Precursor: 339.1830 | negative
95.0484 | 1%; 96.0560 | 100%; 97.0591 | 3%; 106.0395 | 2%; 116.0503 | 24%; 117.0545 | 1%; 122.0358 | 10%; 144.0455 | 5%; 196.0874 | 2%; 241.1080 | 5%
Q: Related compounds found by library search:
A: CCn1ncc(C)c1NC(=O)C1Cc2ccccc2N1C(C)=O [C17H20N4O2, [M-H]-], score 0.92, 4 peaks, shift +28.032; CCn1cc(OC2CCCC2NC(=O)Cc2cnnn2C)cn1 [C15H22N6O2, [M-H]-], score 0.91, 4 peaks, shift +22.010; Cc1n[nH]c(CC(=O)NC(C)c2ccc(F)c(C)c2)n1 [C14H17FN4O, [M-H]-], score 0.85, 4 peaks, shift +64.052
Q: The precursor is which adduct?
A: [M-H]-
Q: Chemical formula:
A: C19H24N4O2
Q: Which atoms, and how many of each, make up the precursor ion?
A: C19H23N4O2-
Q: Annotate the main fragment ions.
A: 122.0358 C5H4N3O-, 116.0503 C8H6N-, 96.0560 C4H6N3-
Q: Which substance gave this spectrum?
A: (2S)-1-acetyl-N-(1-tert-butyl-3-methyl-1H-pyrazol-5-yl)-2,3-dihydro-1H-indole-2-carboxamide
Q: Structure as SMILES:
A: O=C(Nc1cc(C)nn1C(C)(C)C)C1Cc2ccccc2N1C(C)=O
Q: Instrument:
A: Bruker timsTOF Pro 2
Q: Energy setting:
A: 60 eV
Q: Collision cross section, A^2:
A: 194.8
